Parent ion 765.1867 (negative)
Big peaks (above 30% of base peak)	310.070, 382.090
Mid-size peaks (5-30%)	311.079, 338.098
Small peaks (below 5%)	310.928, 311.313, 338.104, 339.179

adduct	[2M-H]-
neutral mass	383.0973
formula	C16H21N3O4S2
fragments	382.090 C16H20N3O4S2-
instrument	Bruker timsTOF Pro 2
collision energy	stepped 20/40/60 eV
ccs	261.6
